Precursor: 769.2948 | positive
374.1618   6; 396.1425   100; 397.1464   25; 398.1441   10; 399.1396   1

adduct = [2M+Na]+
neutral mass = 373.1523
formula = C18H25F2NO3S
instrument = Bruker timsTOF Pro 2
collision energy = 60 eV
ccs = 269.3
